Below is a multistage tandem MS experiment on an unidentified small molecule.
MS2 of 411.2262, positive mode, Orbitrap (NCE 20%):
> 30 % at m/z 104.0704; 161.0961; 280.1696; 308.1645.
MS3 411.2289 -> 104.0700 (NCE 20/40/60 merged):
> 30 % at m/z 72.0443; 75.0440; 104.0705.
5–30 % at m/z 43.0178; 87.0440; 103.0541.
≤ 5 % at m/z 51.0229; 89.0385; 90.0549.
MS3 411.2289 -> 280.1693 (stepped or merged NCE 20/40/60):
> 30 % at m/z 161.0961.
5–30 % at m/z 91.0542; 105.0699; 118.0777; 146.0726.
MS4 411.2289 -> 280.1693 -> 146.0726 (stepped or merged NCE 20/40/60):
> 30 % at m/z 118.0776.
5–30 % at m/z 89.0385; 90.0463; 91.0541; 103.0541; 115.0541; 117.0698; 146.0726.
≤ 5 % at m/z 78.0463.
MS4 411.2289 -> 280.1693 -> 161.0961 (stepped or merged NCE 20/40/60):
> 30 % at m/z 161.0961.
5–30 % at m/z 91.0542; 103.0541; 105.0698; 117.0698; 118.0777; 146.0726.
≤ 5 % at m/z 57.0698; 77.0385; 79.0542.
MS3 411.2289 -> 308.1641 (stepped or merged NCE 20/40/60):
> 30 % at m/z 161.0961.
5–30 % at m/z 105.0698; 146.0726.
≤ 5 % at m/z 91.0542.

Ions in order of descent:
C24H31N2O4+ -(C20H21NO2)-> C4H10NO2+
C24H31N2O4+ -(C5H9NO3)-> C19H22NO+ -(C9H12N)-> C10H10O+
C24H31N2O4+ -(C5H9NO3)-> C19H22NO+ -(C8H9N)-> C11H13O+
C24H31N2O4+ -(C4H9NO2)-> C20H22NO2+
{"adduct": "[M+H]+", "formula": "C24H30N2O4", "smiles": "c1cc(C(C)(C)C)ccc1C(=O)NC(Cc1ccccc1)C(=O)NCCC(=O)OC"}
